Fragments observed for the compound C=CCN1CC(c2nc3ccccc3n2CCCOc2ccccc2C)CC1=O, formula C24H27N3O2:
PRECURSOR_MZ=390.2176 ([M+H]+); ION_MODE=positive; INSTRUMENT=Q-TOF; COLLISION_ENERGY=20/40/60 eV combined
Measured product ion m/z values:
- big peaks (30-100%): 321.1597 [C20H21N2O2+] 390.2179 [C24H28N3O2+]
- mid-size peaks (5-30%): 70.0651 [C4H8N+] 91.0545 [C7H7+] 121.0653 [C8H9O+] 157.0769 [C10H9N2+] 158.0841 [C10H10N2+] 159.0917 [C10H11N2+] 186.0793 [C11H10N2O+]
- small peaks (0-5%): 149.0966 [C10H13O+] 185.1079 [C12H13N2+] 186.1142 [C12H14N2+]
CCS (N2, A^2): 192.1
